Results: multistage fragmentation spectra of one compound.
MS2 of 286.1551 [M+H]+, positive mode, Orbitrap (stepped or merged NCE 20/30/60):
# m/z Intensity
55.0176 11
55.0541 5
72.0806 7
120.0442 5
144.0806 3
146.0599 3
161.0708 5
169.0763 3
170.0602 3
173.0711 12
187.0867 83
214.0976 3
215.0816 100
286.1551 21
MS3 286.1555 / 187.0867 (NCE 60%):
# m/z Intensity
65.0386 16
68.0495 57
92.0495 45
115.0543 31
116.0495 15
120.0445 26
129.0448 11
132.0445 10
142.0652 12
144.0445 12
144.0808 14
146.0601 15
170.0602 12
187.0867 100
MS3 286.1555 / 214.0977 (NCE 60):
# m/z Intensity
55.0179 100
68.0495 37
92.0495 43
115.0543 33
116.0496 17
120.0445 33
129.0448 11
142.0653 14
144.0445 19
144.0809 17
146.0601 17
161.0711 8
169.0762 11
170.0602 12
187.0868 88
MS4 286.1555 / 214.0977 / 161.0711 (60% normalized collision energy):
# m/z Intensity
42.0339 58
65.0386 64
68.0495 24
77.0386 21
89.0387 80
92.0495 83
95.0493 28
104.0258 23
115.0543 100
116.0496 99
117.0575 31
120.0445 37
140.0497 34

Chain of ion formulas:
C16H20N3O2+, minus C5H9NO gives C11H11N2O+
C16H20N3O2+, minus C4H8O gives C12H12N3O+, minus C3H3N gives C9H9N2O+
Formula: C16H19N3O2
Smiles: CC1CC1NC(=O)CCCc1nc2ccccc2c(=O)[nH]1
